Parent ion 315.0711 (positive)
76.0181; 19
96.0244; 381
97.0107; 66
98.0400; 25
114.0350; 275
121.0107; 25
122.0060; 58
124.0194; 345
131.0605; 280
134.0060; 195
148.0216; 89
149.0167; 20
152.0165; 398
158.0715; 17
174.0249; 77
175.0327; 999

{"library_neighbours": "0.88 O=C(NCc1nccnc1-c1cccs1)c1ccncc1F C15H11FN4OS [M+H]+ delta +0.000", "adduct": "[M+H]+", "formula": "C15H11FN4OS", "smiles": "c1c(F)cncc1C(=O)NCc1nccnc1-c1ccsc1", "instrument": "Orbitrap ID-X", "collision_energy": "NCE 60%"}
